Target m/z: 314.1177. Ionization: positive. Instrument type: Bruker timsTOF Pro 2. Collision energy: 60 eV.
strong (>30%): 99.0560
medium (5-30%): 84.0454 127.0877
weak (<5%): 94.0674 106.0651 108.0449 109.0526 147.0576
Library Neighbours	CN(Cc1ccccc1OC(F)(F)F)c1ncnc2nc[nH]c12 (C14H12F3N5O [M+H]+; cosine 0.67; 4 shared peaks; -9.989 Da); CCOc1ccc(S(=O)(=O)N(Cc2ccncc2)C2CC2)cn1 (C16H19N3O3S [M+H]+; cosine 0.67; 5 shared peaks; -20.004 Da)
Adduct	[M+H]+
Formula	C13H19N3O4S
Groups	aniline nitrogen, sulfonamide, urea, benzene ring
Smiles	C1CCN1C(=O)NCCOc1ccc(NS(C)(=O)=O)cc1
Name	N-[2-(4-methanesulfonamidophenoxy)ethyl]azetidine-1-carboxamide
